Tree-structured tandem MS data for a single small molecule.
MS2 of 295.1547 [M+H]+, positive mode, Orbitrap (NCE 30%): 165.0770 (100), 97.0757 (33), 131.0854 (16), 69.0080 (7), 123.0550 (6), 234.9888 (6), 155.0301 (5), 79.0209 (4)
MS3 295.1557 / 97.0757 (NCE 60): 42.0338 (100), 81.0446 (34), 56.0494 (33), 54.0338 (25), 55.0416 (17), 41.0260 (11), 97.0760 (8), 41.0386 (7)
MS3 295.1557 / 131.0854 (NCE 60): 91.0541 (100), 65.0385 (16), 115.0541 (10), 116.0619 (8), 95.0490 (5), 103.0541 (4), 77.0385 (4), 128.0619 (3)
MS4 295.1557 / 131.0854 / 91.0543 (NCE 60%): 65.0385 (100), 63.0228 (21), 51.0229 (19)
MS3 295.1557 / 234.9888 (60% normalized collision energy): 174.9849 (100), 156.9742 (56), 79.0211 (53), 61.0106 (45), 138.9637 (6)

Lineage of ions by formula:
C17H19N4O+, minus C12H10N2O gives C5H9N2+
C17H19N4O+, minus C7H8N4O gives C10H11+, minus C3H4 gives C7H7+
Anyone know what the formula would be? C17H18N4O
Report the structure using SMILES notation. Cc1cnn(C)c1-c1nc(C2(c3ccccc3)CCC2)no1
Identify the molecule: 5-(1,4-dimethyl-1H-pyrazol-5-yl)-3-(1-phenylcyclobutyl)-1,2,4-oxadiazole
